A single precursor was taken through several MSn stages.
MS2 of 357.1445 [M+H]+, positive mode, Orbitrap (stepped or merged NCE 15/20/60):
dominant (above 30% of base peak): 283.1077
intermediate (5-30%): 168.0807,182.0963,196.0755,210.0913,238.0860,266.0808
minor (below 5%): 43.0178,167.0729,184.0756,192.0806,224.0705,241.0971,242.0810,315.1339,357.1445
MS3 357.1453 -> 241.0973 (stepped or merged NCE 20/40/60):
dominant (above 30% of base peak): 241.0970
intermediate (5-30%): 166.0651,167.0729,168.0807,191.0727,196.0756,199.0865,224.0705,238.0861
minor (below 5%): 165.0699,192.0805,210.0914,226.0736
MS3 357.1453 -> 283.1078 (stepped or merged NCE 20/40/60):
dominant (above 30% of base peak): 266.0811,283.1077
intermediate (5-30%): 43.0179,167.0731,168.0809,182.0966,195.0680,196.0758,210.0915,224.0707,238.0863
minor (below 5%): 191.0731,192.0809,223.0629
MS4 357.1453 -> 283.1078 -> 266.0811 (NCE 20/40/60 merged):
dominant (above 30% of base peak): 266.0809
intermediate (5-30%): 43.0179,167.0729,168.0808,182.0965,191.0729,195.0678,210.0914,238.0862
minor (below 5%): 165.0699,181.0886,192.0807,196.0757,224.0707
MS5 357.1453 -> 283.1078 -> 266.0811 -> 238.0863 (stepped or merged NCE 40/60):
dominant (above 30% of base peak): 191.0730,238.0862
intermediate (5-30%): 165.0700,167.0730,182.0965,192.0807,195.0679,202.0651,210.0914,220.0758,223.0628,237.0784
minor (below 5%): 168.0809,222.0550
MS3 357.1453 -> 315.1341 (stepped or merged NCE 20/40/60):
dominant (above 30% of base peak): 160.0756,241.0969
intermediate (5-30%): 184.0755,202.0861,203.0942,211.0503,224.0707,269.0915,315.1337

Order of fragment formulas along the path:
C19H21N2O5+ -(C5H8O3)-> C14H13N2O2+
C19H21N2O5+ -(C3H6O2)-> C16H15N2O3+ -(H3N)-> C16H12NO3+ -(CO)-> C15H12NO2+
C19H21N2O5+ -(C2H2O)-> C17H19N2O4+
Deduce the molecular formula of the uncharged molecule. C19H20N2O5
Proposed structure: CCOC(=O)C1=C(N)OC(C)=C(C(C)=O)C12C(=O)N(C)c1ccccc12
